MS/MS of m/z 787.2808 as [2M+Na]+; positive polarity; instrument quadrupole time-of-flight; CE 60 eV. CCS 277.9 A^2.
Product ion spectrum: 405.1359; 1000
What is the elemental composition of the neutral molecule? C20H22N4O2S
Write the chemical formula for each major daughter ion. 405.1359 C20H22N4NaO2S+
